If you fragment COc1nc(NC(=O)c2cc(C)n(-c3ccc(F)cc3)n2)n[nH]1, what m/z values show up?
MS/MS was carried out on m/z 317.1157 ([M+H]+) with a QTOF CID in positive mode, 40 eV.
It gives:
m/z;Abund;annotation
134.0409;7;
148.0564;5;
160.0437;18;C9H5FN2+
175.0677;2;C10H8FN2+
203.0623;100;C11H8FN2O+
